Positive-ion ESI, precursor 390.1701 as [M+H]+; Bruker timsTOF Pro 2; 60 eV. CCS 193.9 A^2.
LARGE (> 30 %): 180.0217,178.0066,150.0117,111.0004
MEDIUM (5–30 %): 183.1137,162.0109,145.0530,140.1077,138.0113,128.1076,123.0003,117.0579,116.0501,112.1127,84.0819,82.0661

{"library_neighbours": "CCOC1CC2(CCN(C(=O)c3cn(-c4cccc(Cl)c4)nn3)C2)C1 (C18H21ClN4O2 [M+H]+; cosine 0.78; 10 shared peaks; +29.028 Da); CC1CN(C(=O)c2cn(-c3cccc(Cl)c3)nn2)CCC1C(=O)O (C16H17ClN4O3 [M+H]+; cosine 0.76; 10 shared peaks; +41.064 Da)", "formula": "C19H24ClN5O2", "diagnostic_ions": "84.0819 = tetrahydropyridinium (piperidine type)", "groups": "amide; tertiary amine; benzene ring; piperidine; morpholine; aryl chloride", "smiles": "CC1CN(C2CCN(C(=O)c3cn(-c4cccc(Cl)c4)nn3)CC2)CCO1"}
